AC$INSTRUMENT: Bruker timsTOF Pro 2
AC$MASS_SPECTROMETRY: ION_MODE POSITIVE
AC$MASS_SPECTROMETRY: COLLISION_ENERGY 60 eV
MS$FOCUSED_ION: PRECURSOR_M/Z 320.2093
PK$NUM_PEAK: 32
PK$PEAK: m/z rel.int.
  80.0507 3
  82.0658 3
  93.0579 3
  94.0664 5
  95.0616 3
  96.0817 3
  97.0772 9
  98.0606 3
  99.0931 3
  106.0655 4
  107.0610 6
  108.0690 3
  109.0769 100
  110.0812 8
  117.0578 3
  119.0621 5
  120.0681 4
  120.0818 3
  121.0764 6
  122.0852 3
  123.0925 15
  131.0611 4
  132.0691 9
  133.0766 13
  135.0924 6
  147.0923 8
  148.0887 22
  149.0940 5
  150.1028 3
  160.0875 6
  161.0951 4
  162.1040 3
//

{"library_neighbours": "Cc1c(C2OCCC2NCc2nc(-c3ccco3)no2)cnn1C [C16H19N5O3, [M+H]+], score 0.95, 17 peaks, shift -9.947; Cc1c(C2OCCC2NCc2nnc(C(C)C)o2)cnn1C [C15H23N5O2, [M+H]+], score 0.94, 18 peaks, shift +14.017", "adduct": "[M+H]+", "neutral_mass": "319.2008", "formula": "C16H25N5O2", "precursor_ion": "C16H26N5O2+", "fragments": "148.0887 C8H10N3+; 133.0766 C8H9N2+; 132.0691 C8H8N2+; 123.0925 C7H11N2+; 109.0769 C6H9N2+", "smiles": "CCCCc1noc(CNC2CCOC2c2cnn(C)c2C)n1"}
